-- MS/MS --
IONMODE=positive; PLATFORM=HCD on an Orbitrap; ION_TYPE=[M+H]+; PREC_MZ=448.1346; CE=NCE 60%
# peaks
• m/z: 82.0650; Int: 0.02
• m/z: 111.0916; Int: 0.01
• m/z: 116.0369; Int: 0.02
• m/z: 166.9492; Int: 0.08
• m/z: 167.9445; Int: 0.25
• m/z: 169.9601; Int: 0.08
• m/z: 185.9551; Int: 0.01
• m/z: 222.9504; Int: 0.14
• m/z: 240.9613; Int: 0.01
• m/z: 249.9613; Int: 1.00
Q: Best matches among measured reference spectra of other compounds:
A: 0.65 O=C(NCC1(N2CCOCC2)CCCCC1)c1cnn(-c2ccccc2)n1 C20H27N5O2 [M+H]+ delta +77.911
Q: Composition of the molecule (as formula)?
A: C20H26BrN5O2
Q: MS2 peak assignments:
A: 249.9613 C9H5BrN3O+; 169.9601 C6H5BrN+; 167.9445 C6H3BrN+; 166.9492 C7H4Br+
Q: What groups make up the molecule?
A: amide, benzene ring, piperidine, aryl bromide
Q: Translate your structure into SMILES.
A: CCCC(C)NC(=O)C1CCCN(C(=O)c2ccc(Br)cc2-n2cncn2)C1
